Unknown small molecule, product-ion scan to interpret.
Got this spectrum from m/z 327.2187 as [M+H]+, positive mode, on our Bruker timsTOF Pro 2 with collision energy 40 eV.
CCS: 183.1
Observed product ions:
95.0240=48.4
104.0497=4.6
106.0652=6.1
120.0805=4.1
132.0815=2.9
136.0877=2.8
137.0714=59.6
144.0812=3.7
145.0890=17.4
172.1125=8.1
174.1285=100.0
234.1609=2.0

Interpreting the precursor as [M+H]+ gives M = 327.2187 - 1.0073, i.e. 326.2114 Da.
Searched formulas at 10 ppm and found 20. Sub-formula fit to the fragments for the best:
C16H27FN4O2 -1.2 ppm, 94%
C19H26N4O +2.3 ppm, 98%
C16H30N4OS -8.0 ppm, 94%
Record: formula C19H26N4O; mass accuracy +2.3 ppm; RDBE 9; chosen by fragment support.
So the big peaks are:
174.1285 C12H16N+, loss of C7H11N3O
172.1125 C12H14N+, loss of C7H13N3O
145.0890 C10H11N+, loss of C9H16N3O
137.0714 C7H9N2O+, loss of C12H18N2
95.0240 C4H3N2O+, loss of C15H24N2
Fragment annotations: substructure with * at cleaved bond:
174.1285 *CC1CCN(c2ccccc2)CC1
172.1125 *CC1CCN(c2ccccc2)CC1
145.0890 *CCN(CC*)c1ccccc1
137.0714 *C(=O)c1ccn(C(C)C)n1
So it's CC(C)n1ccc(C(=O)NCC2CCN(c3ccccc3)CC2)n1, which fits C19H26N4O.
